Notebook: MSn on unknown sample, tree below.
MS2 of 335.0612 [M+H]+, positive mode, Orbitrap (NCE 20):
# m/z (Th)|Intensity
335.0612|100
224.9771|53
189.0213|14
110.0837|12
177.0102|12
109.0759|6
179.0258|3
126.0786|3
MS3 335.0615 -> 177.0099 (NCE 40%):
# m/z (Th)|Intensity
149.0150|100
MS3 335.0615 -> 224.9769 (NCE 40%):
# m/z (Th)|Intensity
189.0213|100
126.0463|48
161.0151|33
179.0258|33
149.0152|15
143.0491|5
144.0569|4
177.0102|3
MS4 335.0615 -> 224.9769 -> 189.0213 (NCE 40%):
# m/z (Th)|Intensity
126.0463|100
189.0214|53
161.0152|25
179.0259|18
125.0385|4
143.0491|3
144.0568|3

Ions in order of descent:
C16H16ClN2O2S+ -(C6H10N2)-> C10H6ClO2S+
FORMULA	C16H15ClN2O2S
SMILES	CCc1nc(C)cn1S(=O)(=O)c1ccc(Cl)c2ccccc12
